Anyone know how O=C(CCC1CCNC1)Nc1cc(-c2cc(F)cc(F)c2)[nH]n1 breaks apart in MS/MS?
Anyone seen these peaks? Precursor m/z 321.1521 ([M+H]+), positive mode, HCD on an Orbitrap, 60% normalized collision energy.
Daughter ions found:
67.042 (3, C4H5N+), 80.049 (4, C5H6N+), 82.065 (100, C5H8N+), 126.091 (7, C7H12NO+), 196.068 (13, C9H8F2N3+)
